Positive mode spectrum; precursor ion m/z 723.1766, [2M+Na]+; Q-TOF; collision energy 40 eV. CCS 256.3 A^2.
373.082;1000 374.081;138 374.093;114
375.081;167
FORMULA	C16H18N2O5S
